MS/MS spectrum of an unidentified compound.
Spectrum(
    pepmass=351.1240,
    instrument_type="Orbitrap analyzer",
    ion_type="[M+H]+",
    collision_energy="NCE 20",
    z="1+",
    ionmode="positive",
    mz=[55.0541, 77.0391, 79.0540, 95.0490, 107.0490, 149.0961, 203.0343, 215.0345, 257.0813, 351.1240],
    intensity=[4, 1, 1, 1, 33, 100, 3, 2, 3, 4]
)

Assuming [M+H]+, what neutral mass results? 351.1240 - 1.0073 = 350.1167 Da.
Mass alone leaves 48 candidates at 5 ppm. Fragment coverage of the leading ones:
C18H19FO6 +0.4 ppm, 100%
C15H24Cl2N2O3 +0.9 ppm, 100%
C21H18O5 +3.7 ppm, 100%
Equal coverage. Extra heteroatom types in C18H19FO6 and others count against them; C21H18O5 stands (+3.7 ppm, RDBE 13).
Fragment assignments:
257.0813 C15H13O4+, loss of C6H6O
203.0343 C11H7O4+, loss of C10H12O
149.0961 C10H13O+, loss of C11H6O4
107.0490 C7H7O+, loss of C14H12O4
55.0541 C4H7+, loss of C17H12O5
Give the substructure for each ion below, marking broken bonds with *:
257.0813 *CCCCOc1c2ccoc2cc2oc(=O)ccc12
203.0343 *Oc1c2ccoc2cc2oc(=O)ccc12
149.0961 *CCCCOc1ccccc1
107.0490 *COc1ccccc1
Taken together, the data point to 5-(4-Phenoxybutoxy)psoralen (C21H18O5; O=c1ccc2c(OCCCCOc3ccccc3)c3ccoc3cc2o1).
Ontology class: Furanocoumarins
